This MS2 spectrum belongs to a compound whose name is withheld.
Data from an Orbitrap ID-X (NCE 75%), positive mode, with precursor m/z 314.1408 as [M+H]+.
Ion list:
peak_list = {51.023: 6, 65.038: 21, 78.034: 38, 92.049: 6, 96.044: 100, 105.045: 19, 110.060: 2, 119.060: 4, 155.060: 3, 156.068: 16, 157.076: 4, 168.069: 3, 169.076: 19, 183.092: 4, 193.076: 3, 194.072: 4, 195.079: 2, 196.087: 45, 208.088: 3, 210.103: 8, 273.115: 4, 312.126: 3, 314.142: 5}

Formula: C19H15N5
Smiles: c12c(nc(-c3ccccn3)nc1-n1ccc3cnccc31)CCC2
